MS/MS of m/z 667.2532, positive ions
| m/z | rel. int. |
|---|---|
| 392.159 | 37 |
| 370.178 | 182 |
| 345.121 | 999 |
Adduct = [2M+Na]+
Neutral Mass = 322.1317
Formula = C19H18N2O3
Fragments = 345.121 C19H18N2NaO3+
Instrument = Bruker timsTOF Pro 2
Collision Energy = 20 eV
Ccs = 256.5
